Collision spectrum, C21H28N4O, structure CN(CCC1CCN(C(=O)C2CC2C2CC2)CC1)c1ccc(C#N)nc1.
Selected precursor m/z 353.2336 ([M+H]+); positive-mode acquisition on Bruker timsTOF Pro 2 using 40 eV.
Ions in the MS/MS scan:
| Product m/z | RA | Annotation |
| ----- | ----- | ----- |
| 112.112 | 100 | C7H14N+ |
| 81.070 | 65 | C6H9+ |
| 79.055 | 28 | C6H7+ |
| 146.072 | 16 | C8H8N3+ |
| 109.065 | 9 | C7H9O+ |
| 245.176 | 8 | C14H21N4+ |
| 271.155 | 5 | C15H19N4O+ |
| 77.039 | 5 | C6H5+ |
| 134.071 | 4 | C7H8N3+ |
| 67.055 | 3 | C5H7+ |
| 95.086 | 2 | C7H11+ |
CCS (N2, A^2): 183.4
